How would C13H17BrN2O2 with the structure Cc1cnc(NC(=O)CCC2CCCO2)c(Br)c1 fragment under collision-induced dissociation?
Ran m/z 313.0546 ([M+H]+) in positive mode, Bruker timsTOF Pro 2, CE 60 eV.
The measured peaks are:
strong (>30%): 79.0545 [C6H7+] 81.0704 [C6H9+] 85.0289 [C4H5O2+] 107.0616 [C6H7N2+] 108.0692 [C6H8N2+] 186.9877 [C6H8BrN2+]
medium (5-30%): 77.0391 [C6H5+] 80.0498 [C5H6N+] 81.0336 [C5H5O+] 81.0572 [C5H7N+] 83.0498 [C5H7O+] 91.0425 [C6H5N+] 109.0657 [C7H9O+] 169.9625 [C6H5BrN+]
Collision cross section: 157.5
